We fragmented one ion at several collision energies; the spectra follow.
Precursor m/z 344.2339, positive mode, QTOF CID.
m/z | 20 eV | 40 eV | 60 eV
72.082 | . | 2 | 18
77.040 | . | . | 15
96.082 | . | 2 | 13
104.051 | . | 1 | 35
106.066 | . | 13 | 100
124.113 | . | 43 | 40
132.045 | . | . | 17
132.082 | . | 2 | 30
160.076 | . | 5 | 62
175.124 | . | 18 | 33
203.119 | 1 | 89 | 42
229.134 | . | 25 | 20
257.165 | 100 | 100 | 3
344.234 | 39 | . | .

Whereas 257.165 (C16H21N2O+) is the most intense fragment under gentle conditions, 106.066 (C7H8N+) prevails under harsh ones.
Adduct	[M+H]+
Fragments	257.165 C16H21N2O+, 229.134 C14H17N2O+, 203.119 C12H15N2O+, 175.124 C11H15N2+, 160.076 C10H10NO+, 132.082 C9H10N+, 132.045 C8H6NO+, 124.113 C8H14N+
Formula	C20H29N3O2
Smiles	O=C1C(N2CCCC(N3CCOCC3)CC2)CCN1c1ccccc1
